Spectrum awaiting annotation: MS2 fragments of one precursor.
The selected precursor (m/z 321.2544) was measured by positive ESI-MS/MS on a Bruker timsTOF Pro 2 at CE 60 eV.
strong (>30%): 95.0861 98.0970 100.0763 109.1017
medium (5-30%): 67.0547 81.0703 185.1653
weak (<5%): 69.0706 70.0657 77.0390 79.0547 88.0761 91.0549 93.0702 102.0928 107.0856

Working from [M+H]+: M = 321.2544 - 1.0073 = 320.2471 Da.
There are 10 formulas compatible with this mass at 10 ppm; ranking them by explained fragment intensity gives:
C19H32N2O2 +2.3 ppm, 100%
C12H32N8S +0.2 ppm, 96%
C12H29FN8O +7.1 ppm, 96%
C14H30F2N6 -9.0 ppm, 96%
The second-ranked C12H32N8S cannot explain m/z 102.0928, whereas C19H32N2O2 assigns it as C5H12NO+.
The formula C19H32N2O2 best accounts for the observed fragments, at +2.3 ppm and RDBE 5.
Here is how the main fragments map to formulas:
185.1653 C10H21N2O+, loss of C9H12O
109.1017 C8H13+, loss of C11H20N2O2
100.0763 C5H10NO+, loss of C14H23NO; methylene-morpholinium
98.0970 C6H12N+, loss of C13H21NO2
95.0861 C7H11+, loss of C12H22N2O2
81.0703 C6H9+, loss of C13H24N2O2
67.0547 C5H7+, loss of C14H26N2O2
Substructures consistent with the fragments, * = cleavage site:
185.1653 *N1CCCC(CN2CCOCC2)C1
109.1017 *CC1CC2CCC1C2
100.0763 *CN1CCOCC1
98.0970 *CC1CCCN(*)C1
This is 2-{bicyclo[2.2.1]heptan-2-yl}-1-{3-[(morpholin-4-yl)methyl]piperidin-1-yl}ethan-1-one (C19H32N2O2): O=C(CC1CC2CCC1C2)N1CCCC(CN2CCOCC2)C1
